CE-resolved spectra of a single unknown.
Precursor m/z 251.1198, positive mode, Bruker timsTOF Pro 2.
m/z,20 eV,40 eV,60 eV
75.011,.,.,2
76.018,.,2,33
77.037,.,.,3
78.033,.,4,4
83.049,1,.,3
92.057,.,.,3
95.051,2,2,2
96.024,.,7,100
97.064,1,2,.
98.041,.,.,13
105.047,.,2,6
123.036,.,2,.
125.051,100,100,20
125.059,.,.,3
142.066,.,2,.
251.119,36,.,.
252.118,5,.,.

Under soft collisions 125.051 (C6H6FN2+) leads; under hard collisions 96.024 (C5H3FN+) leads.
adduct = [M+H-H2O]+
fragments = 125.051 C6H6FN2+, 98.041 C5H5FN+, 96.024 C5H3FN+, 76.018 C5H2N+
formula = C13H17FN2O3
name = 3-[(3-fluoropyridin-2-yl)amino]-2-(oxan-4-yl)propanoic acid
smiles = O=C(O)C(CNc1ncccc1F)C1CCOCC1
